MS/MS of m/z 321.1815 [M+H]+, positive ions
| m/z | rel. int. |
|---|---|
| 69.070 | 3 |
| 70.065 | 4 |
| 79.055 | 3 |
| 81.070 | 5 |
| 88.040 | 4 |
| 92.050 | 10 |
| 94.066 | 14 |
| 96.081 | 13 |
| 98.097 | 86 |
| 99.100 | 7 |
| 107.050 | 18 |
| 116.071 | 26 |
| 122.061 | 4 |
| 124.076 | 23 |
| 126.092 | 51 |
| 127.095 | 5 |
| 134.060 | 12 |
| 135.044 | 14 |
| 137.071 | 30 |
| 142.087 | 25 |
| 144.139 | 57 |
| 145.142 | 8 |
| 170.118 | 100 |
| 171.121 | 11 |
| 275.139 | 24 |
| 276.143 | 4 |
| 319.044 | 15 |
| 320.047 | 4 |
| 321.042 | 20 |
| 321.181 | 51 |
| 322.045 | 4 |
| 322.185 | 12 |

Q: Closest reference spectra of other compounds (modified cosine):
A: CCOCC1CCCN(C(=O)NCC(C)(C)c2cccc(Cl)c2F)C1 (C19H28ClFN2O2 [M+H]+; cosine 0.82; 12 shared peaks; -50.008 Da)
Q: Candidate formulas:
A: C17H30ClFS (+0.5 ppm), C17H24N2O4 (+1.9 ppm), C16H27F2O2P (+8.0 ppm), C15H23F3N2O2 (+9.6 ppm); 26 CHNOPSFCl formulas within 10 ppm
Q: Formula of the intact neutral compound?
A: C17H24N2O4
Q: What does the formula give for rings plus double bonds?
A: 7
Q: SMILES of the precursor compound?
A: CCOCC1CCCN(C(=O)NCc2ccc(C(=O)O)cc2)C1
Q: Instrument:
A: Bruker timsTOF Pro 2
Q: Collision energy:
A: 20/40/60 eV combined
Q: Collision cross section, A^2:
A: 177.1
